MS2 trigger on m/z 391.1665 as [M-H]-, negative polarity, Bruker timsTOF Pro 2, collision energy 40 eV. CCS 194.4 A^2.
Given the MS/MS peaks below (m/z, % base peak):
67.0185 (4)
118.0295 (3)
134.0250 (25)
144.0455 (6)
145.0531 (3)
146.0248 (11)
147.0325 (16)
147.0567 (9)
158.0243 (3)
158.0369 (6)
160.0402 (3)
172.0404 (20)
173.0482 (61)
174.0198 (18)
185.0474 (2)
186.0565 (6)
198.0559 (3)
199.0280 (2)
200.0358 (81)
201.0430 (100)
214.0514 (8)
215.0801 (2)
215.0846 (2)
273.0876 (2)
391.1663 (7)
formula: C23H24N2O4
smiles: CN(C(=O)COc1cccc(NC(=O)c2ccco2)c1)C(C)(C)c1ccccc1
